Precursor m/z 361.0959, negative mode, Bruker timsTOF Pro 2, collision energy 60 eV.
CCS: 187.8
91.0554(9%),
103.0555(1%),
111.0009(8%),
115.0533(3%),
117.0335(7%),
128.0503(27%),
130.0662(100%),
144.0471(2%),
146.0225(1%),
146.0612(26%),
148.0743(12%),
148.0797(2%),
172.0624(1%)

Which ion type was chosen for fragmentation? [M+HCOO]-. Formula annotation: C17H17ClN2O2. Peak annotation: 146.0612 C9H8NO-; 130.0662 C9H8N-; 128.0503 C9H6N-; 111.0009 C6H4Cl-; 91.0554 C7H7-. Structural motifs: alcohol, urea, benzene ring, aryl chloride. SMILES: O=C(NCc1cccc(Cl)c1)NC1c2ccccc2CC1O.
